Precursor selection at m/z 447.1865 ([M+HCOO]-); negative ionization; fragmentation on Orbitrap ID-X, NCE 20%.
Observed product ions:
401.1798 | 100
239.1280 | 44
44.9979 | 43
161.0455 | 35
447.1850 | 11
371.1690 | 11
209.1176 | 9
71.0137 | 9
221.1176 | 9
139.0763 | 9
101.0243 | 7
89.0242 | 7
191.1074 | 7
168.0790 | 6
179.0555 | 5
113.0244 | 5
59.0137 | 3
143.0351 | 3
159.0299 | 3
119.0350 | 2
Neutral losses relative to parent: CH2O2 (formic acid from the adduct) to 401.1798. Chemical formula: C19H30O9. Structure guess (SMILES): CC(C=CC1(O)C2(C)COC1(C)CC(=O)C2)OC1OC(CO)C(O)C(O)C1O. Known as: Spionoside B. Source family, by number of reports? Capparaceae.
